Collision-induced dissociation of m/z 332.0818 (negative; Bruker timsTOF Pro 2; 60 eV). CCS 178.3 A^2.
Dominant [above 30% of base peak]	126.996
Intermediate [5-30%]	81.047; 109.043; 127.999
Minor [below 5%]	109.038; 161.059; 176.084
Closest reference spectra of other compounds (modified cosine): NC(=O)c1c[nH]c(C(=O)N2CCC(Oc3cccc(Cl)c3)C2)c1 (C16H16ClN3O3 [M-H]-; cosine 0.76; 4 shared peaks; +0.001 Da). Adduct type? [M-H]-. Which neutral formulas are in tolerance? C16H16ClN3O3 (+3.2 ppm), C14H20FNO3S2 (+6.6 ppm), C9H21ClFN5OS2 (+9.2 ppm); 76 CHNOPSFCl formulas within 10 ppm. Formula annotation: C16H16ClN3O3. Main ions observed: 126.996 C6H4ClO-, 81.047 C4H5N2-. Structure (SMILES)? Cc1cc(C(=O)N2CCC(Oc3cccc(Cl)c3)C2)nc(O)n1.
